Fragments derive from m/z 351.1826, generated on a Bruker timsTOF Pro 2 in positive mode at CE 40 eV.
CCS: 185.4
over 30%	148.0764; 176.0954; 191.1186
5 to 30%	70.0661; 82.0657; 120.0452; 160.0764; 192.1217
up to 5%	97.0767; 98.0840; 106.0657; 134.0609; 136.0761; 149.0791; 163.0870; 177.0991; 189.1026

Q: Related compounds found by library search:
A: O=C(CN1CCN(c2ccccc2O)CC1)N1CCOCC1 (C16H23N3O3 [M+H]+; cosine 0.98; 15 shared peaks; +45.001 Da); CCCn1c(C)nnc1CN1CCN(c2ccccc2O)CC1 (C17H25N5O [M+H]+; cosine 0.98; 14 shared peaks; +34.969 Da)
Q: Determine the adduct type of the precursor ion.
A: [M+H]+
Q: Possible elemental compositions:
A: C20H22N4O2 (+3.0 ppm), C12H23F5N4O2 (+3.4 ppm), C15H20F2N8 (-7.4 ppm), C18H32Cl2O2 (-7.5 ppm), C9H24F2N6O6 (+8.0 ppm); 45 CHNOPSFCl formulas within 10 ppm
Q: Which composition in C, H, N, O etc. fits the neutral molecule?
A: C20H22N4O2
Q: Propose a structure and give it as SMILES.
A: O=C(CCN1CCN(c2ccccc2O)CC1)Nc1ccccc1C#N
